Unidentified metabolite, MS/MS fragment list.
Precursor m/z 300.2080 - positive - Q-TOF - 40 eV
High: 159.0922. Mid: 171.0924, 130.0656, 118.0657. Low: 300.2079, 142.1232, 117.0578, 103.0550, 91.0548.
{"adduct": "[M+H]+", "precursor_ion": "C18H26N3O+", "formula": "C18H25N3O", "rdbe": "8", "groups": "alcohol; secondary amine; benzene ring; imidazole", "smiles": "Cc1ncc(CNC2CCCC2(C)CO)n1-c1ccccc1"}
